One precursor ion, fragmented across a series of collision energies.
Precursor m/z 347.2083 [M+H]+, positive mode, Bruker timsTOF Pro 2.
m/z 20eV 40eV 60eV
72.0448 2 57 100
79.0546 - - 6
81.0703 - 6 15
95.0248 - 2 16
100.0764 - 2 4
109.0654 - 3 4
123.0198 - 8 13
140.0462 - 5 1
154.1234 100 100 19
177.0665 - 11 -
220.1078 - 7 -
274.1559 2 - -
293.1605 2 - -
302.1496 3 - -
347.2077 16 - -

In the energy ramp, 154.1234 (C9H16NO+) starts as the base peak and 72.0448 (C3H6NO+) ends as it.
FORMULA	C18H26N4O3
SMILES	C(Oc1cnc(C(=O)NC2CCCC(C(=O)N(C)C)C2)cn1)C1CC1
NAME	5-(cyclopropylmethoxy)-N-[3-(dimethylcarbamoyl)cyclohexyl]pyrazine-2-carboxamide
